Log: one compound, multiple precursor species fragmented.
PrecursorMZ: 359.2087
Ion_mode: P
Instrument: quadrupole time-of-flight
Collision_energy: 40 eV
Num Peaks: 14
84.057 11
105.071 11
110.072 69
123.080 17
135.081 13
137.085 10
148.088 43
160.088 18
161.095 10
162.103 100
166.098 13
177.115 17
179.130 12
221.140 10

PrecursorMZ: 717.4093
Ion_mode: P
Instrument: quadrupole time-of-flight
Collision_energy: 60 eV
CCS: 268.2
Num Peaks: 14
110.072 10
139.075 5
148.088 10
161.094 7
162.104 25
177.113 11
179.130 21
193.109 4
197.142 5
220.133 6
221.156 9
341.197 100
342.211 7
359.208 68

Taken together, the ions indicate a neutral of 358.2014 from 359.2087 as [M+H]+, 358.2010 from 717.4093 as [2M+H]+.
Composition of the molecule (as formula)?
C19H26N4O3
Major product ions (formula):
from the [2M+H]+ precursor, 359.208 C19H27N4O3+; 341.197 C19H25N4O2+; 179.130 C9H15N4+; 177.113 C9H13N4+; 162.104 C9H12N3+
Deduced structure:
Cc1cccc(C)c1OCC(=O)NCC1CC(c2nncn2C)CC1O
